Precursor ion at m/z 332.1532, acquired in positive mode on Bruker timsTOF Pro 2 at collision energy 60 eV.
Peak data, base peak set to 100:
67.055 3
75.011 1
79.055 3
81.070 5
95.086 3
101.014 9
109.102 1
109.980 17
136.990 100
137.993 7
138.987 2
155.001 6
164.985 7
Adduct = [M+H]+
Neutral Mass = 331.1451
Precursor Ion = C18H23ClN3O+
Fragments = 164.985 C7H2ClN2O+; 155.001 C6H4ClN2O+; 136.990 C6H2ClN2+; 109.980 C5HClN+; 101.014 C6HN2+; 95.086 C7H11+; 81.070 C6H9+; 79.055 C6H7+
Formula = C18H22ClN3O
Rdbe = 9
Groups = amide; nitrile; pyridine; aryl chloride
Smiles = N#Cc1cnc(C(=O)N2CCCC3(CCCCC3)CC2)c(Cl)c1
